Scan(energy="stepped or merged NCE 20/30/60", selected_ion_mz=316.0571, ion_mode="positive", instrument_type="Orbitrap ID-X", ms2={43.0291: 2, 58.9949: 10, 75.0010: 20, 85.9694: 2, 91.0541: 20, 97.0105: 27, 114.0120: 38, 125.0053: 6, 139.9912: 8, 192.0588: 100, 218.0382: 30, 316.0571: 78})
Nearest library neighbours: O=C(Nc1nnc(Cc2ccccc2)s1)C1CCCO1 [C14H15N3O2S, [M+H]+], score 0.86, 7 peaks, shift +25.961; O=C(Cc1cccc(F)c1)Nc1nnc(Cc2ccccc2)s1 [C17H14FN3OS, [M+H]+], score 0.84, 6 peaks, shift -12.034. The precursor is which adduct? [M+H]+. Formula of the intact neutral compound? C15H13N3OS2. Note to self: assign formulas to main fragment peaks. 218.0382 C10H8N3OS+, 192.0588 C9H10N3S+, 114.0120 C3H4N3S+. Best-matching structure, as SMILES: c1(NC(=O)Cc2cccs2)nnc(Cc2ccccc2)s1.
